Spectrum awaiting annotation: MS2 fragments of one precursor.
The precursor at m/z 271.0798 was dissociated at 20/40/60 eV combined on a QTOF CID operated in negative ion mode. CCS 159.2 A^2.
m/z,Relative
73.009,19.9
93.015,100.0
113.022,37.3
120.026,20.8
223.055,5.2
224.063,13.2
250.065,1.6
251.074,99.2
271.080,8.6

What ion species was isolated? [M-H]-. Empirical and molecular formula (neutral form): C14H10F2N4. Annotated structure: Fc1ccc(CNc2ccc3nccnc3n2)c(F)c1.
